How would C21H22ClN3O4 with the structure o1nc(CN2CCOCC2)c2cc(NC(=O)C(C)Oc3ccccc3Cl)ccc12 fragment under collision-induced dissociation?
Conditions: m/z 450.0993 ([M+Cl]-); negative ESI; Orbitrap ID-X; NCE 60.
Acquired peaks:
strong [above 30% of base peak]: 159.019
medium [5-30%]: 126.995, 144.045
weak [below 5%]: 186.042, 242.024
